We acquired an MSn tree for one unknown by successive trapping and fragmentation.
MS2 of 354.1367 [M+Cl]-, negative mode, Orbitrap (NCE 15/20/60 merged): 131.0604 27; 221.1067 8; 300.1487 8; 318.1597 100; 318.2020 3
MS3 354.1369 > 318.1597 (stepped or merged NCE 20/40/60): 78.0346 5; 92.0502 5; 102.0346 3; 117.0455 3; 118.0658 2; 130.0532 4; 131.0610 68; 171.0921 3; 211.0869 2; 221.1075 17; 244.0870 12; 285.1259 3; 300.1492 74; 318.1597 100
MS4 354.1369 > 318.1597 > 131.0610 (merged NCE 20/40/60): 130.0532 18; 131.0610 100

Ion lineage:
C20H21ClN3O- -(ClH)-> C20H20N3O- -(C12H13NO)-> C8H7N2-
1. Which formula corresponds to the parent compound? C20H21N3O
2. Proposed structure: c1cccc2c1NC(c1ccccn1)C1=C(CC(C)(C)CC1=O)N2
